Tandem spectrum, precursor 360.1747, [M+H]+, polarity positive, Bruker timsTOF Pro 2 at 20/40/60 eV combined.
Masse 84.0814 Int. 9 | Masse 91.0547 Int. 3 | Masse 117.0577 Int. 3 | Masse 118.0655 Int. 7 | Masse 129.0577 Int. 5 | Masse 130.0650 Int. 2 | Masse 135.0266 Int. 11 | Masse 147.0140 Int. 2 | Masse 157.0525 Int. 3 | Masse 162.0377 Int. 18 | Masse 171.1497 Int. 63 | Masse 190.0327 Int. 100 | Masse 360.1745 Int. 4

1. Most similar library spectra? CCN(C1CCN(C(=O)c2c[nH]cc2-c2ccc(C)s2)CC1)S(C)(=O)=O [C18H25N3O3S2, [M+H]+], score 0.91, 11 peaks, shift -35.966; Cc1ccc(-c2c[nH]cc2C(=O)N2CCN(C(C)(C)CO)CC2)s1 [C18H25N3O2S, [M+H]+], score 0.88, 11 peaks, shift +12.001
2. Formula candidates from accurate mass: C11H27ClFN7OS (+1.1 ppm), C19H25N3O2S (+1.9 ppm), C14H26ClN7S (+4.3 ppm), C13H25ClF3N5O (-7.1 ppm); 65 CHNOPSFCl formulas within 10 ppm
3. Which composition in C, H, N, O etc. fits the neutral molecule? C19H25N3O2S
4. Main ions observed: 190.0327 C10H8NOS+; 171.1497 C9H19N2O+; 162.0377 C9H8NS+; 157.0525 C10H7NO+; 84.0814 C5H10N+
5. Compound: 2-methyl-N-{1-[4-(5-methylthiophen-2-yl)-1H-pyrrole-3-carbonyl]piperidin-4-yl}propanamide
6. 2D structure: Cc1ccc(-c2c[nH]cc2C(=O)N2CCC(NC(=O)C(C)C)CC2)s1
